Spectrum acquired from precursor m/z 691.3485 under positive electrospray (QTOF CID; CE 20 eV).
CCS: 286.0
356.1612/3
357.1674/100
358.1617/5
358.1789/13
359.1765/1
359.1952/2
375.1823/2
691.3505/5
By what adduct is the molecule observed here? [2M+Na]+. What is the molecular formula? C20H22N4O. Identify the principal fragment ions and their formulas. 357.1674 C20H22N4NaO+.
